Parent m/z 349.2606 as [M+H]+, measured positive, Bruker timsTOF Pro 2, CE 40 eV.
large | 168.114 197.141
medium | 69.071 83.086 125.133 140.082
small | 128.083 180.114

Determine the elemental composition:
C19H32N4O2
Give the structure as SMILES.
CC(C)CC1(C(=O)N2CCCC(c3nnc(CO)n3C)C2)CCCC1
